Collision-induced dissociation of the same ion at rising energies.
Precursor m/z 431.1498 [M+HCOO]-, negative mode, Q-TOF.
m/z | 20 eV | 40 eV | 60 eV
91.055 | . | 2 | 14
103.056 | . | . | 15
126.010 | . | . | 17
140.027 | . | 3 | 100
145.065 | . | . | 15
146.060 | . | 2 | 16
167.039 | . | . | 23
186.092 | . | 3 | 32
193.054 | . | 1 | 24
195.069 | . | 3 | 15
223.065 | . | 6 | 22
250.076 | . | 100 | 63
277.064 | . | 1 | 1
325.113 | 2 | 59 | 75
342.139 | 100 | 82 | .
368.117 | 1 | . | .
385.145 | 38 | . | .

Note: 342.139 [C19H21ClN3O-] is the top peak at low CE, replaced by 140.027 [C7H7ClN-] once the energy is high.
{"fragments": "385.145 C20H22ClN4O2-; 342.139 C19H21ClN3O-; 325.113 C19H18ClN2O-; 250.076 C12H13ClN3O-; 223.065 C11H12ClN2O-; 195.069 C10H12ClN2-; 193.054 C10H10ClN2-; 186.092 C12H12NO-", "formula": "C20H23ClN4O2", "smiles": "NC(=O)NC(Cc1ccccc1)C(=O)NC1CCN(c2ccc(Cl)cc2)C1"}
